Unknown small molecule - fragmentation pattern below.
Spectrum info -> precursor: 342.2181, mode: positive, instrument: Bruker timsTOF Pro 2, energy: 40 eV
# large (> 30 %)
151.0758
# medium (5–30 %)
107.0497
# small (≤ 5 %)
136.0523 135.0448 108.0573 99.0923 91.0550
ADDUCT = [M+H]+
NEUTRAL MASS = 341.2103
PRECURSOR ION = C20H28N3O2+
FRAGMENTS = 151.0758 C9H11O2+, 107.0497 C7H7O+
DIAGNOSTIC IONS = 107.0497 = hydroxybenzyl; 91.0550 = benzyl/tropylium
FORMULA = C20H27N3O2
RDBE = 9
GROUPS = methoxy, tertiary amine, benzene ring, pyridine, piperazine
SMILES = COc1ccc(CN2CCN(CCc3ccncc3)CC2)cc1OC
